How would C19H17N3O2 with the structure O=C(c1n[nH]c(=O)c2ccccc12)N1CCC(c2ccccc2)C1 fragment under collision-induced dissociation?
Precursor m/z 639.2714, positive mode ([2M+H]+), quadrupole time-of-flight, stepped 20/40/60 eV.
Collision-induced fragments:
320.1397:100 <C19H18N3O2+> / 202.0609:13 <C10H8N3O2+> / 173.0354:24 <C9H5N2O2+> / 148.1128:3 <C10H14N+> / 145.0402:4 <C8H5N2O+> / 131.0862:11 <C10H11+> / 91.0542:2 <C7H7+>
Collision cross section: 253.3
